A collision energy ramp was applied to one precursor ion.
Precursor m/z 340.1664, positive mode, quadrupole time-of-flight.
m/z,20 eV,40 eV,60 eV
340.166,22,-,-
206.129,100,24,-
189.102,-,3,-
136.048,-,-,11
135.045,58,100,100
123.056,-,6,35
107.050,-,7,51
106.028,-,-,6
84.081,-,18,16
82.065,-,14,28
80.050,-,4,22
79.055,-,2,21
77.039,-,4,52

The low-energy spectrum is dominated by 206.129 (C11H16N3O+), the high-energy spectrum by 135.045 (C8H7O2+).
1. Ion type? [M+H]+
2. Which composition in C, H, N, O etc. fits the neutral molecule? C19H21N3O3
3. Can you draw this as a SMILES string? Cc1ccc(C(=O)N2CCC(NC(=O)c3ccncc3)CC2)c(O)c1
